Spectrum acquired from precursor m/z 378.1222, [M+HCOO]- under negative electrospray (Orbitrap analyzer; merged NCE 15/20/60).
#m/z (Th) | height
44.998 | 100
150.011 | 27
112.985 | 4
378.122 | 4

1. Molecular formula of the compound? C17H20ClN3O2
2. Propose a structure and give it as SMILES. NC(=O)C1CCCN(C(=O)CCn2ccc3cc(Cl)ccc32)C1
